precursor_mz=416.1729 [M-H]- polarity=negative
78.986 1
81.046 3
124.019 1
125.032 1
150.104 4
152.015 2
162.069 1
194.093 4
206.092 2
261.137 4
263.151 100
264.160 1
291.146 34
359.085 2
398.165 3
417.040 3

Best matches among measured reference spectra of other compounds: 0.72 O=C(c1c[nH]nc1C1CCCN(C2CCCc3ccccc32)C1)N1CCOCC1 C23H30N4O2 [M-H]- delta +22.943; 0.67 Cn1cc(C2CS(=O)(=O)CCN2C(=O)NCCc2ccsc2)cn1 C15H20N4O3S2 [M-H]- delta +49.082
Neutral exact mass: 417.1812
Candidate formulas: C22H31Cl2F2N (0.0 ppm), C20H24FN5O4 (-2.5 ppm), C15H28ClN9OS (-5.8 ppm), C16H31F3N3O2PS (-6.0 ppm), C15H32FN3O5S2 (+8.2 ppm); 116 CHNOPSFCl formulas within 10 ppm
Which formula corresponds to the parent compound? C20H24FN5O4
SMILES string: O=C(c1c[nH]nc1C1CCCN(Cc2c(F)cccc2[N+](=O)[O-])C1)N1CCOCC1
Instrument: Bruker timsTOF Pro 2
Energy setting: 20/40/60 eV combined
Collision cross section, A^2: 206.1
